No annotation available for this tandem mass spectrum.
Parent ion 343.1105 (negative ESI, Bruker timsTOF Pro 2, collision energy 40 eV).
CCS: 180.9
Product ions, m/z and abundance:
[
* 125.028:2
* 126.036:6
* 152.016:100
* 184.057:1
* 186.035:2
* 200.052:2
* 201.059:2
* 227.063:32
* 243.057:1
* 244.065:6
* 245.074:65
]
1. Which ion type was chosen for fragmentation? [M-H]-
2. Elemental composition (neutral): C18H17FN2O4
3. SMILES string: Cc1ncc(C(=O)O)cc1C(=O)Nc1cc(F)ccc1OCC1CC1
